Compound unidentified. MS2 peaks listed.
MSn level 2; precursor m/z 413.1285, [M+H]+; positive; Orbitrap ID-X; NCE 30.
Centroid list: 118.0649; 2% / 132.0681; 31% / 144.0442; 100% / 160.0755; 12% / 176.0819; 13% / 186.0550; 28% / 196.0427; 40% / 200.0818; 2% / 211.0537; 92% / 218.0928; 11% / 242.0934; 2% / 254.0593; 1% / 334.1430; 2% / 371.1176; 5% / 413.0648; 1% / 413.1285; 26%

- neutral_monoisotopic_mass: 412.1205
- Precursor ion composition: C20H21N4O4S+
- Which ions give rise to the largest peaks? 211.0537 C9H11N2O2S+, 196.0427 C9H10NO2S+, 144.0442 C9H6NO+
- Which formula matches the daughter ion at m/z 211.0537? C9H11N2O2S+
- Lost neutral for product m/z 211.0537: C11H10N2O2
- MolecularFormula: C20H20N4O4S
- Index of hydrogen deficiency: 13
- Which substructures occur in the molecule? amide, aniline nitrogen, sulfonamide, benzene ring
- SMILES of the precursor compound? c1cc(C(C)=NNC(=O)c2c(-c3ccccc3)noc2C)ccc1NS(C)(=O)=O
